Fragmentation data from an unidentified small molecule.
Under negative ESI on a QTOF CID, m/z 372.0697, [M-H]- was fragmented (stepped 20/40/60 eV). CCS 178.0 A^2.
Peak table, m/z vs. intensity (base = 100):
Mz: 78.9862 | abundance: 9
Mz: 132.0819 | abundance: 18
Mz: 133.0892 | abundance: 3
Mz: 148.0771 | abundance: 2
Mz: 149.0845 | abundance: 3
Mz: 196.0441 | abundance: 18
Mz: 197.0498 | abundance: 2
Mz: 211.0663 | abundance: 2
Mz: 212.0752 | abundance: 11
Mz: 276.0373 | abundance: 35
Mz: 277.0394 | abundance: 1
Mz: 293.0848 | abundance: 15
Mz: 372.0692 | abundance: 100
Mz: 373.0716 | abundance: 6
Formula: C14H19N3O5S2
Smiles: Cc1conc1NS(=O)(=O)c1c(C)cc(C)c(NS(C)(=O)=O)c1C
